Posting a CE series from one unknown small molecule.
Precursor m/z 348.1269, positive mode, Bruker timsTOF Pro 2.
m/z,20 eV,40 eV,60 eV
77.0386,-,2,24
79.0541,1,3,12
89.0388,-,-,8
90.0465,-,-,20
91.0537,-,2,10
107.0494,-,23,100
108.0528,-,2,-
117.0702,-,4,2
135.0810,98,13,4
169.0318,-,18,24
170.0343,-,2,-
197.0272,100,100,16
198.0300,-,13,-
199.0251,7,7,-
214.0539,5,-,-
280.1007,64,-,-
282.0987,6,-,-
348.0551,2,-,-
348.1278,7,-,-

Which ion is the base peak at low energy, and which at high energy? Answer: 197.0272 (C9H9O3S+) and 107.0494 (C7H7O+), respectively.
{"adduct": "[M+H]+", "formula": "C18H21NO4S", "smiles": "Cc1ccc(S(C)(=O)=O)cc1C(=O)N1CCCCC1c1ccco1"}
